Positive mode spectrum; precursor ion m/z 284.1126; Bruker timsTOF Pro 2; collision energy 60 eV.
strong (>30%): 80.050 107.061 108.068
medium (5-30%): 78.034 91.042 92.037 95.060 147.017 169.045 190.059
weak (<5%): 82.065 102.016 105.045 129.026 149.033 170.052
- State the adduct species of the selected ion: [M+H]+
- Which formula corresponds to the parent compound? C12H12F3N5
- Functional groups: aniline nitrogen, pyridine, pyrimidine, trifluoromethyl
- What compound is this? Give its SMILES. CN(Cc1ccc(N)nc1)c1nccc(C(F)(F)F)n1
